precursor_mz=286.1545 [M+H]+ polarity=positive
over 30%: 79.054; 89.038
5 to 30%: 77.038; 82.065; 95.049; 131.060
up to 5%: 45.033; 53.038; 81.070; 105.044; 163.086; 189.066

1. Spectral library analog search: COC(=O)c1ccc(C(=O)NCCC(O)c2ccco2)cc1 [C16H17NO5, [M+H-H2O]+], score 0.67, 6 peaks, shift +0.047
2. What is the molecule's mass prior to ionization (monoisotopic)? 285.1477
3. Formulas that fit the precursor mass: C8H23N5O4S (+0.5 ppm), C11H20ClN7 (+1.2 ppm), C16H19N3O2 (-1.8 ppm), C11H19F4N3O (+2.8 ppm), C9H19N9S (-4.2 ppm); 9 CHNOPSFCl formulas within 5 ppm
4. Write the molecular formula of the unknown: C16H19N3O2
5. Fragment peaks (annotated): 89.038 C7H5+, 79.054 C6H7+, 77.038 C6H5+
6. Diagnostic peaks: 77.038 = phenyl
7. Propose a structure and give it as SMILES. C1(c2nc(-c3ccc(COC)cc3)no2)CC(N)C2CC12
8. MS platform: Orbitrap ID-X
9. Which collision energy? NCE 60
